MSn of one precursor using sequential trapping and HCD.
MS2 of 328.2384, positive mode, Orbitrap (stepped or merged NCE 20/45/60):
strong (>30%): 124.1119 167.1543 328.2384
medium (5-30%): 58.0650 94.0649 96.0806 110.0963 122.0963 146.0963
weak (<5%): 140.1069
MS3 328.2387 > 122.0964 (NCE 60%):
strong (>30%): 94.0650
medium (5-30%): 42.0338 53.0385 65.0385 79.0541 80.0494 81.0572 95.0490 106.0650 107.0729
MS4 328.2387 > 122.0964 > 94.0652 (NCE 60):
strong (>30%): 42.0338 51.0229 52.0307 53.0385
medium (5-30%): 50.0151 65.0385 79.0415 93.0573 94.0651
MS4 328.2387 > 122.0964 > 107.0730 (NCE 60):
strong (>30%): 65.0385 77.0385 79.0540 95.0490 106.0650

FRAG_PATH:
C20H30N3O+ -(C12H18N2O)-> C8H12N+ -(C2H4)-> C6H8N+
C20H30N3O+ -(C12H18N2O)-> C8H12N+ -(CH3)-> C7H9N+
Adduct: [M+H]+
Formula: C20H29N3O
Smiles: CN1CCCC2(CCN(CC(=O)Nc3ccc4c(c3)CCC4)C2)C1
